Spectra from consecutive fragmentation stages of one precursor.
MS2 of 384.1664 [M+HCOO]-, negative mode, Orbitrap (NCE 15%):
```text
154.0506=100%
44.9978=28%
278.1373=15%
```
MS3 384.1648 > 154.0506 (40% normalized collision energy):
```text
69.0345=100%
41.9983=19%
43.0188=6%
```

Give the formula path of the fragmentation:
C18H26NO8- -(C11H18O5)-> C7H8NO3-
Formula	C17H25NO6
Class	Organoheterocyclic compounds > Piperidines > Piperidinones
Smiles	O=C1CC(CC(O)C2CC(C)(OC(C)=O)CC(C)C2=O)CC(=O)N1
Name	Acetoxycycloheximide
Reported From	Streptomyces pulveraceus
